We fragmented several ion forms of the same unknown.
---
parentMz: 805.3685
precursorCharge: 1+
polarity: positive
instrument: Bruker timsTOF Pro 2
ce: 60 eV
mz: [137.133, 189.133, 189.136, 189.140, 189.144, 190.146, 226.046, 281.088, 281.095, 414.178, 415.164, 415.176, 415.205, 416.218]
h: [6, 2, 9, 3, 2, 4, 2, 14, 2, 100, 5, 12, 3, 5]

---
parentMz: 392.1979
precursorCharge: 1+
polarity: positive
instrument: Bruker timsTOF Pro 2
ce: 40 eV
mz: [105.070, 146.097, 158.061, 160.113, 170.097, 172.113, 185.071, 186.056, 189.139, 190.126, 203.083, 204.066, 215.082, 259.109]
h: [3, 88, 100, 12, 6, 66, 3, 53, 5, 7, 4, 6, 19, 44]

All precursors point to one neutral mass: 391.1896 from 805.3685 as [2M+Na]+, 391.1906 from 392.1979 as [M+H]+.
{"formula": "C23H25N3O3", "fragments": "from the [M+H]+ precursor, 259.109 C14H15N2O3+; 186.056 C11H8NO2+; 172.113 C12H14N+; 158.061 C10H8NO+; 146.097 C10H12N+", "smiles": "c1(C(=O)NCC(O)CN2CCc3ccccc3C2)ccc2cc(OC)ccc2n1", "name": "N-[2-hydroxy-3-(1,2,3,4-tetrahydroisoquinolin-2-yl)propyl]-6-methoxyquinoline-2-carboxamide"}
